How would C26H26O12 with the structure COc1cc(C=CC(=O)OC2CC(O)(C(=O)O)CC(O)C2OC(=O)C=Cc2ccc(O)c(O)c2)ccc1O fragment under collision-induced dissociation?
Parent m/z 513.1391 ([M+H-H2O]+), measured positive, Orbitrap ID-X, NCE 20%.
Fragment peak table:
m/z (Th)	163.0393	177.0550	319.0826	333.0980	513.1416
norm. int.	63	100	27	18	23
assignment	C9H7O3+	C10H9O3+	C16H15O7+	C17H17O7+	C26H25O11+
